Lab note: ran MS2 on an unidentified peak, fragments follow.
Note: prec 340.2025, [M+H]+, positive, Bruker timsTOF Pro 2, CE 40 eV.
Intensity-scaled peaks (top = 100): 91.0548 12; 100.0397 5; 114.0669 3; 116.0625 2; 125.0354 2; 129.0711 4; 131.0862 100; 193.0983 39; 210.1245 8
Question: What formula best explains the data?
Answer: C20H25N3O2
Question: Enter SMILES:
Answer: O=C(CCc1nnc(C2CCCC2)o1)NC1CCCc2ccccc21
Question: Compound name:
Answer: 3-(5-cyclopentyl-1,3,4-oxadiazol-2-yl)-N-[(1R)-1,2,3,4-tetrahydronaphthalen-1-yl]propanamide
